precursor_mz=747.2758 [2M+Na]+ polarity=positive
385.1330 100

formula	C22H19FN2O2
precursor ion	C44H38F2N4NaO4+
instrument	Bruker timsTOF Pro 2
collision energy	stepped 20/40/60 eV
ccs	272.5
